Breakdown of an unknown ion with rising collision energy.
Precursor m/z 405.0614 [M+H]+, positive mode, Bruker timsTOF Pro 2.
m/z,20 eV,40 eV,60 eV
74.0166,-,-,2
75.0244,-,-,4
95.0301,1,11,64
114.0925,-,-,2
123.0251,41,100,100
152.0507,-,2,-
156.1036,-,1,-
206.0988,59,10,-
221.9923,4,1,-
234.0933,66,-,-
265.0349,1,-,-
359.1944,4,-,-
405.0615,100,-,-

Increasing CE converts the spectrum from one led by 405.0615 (C19H19BrFN2O2+) to one led by 123.0251 (C7H4FO+).
Q: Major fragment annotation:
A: 234.0933 C13H13FNO2+, 206.0988 C12H13FNO+, 123.0251 C7H4FO+, 95.0301 C6H4F+
Q: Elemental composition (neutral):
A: C19H18BrFN2O2
Q: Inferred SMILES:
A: O=C(Nc1ccc(Br)cc1)C1CCN(C(=O)c2ccc(F)cc2)CC1
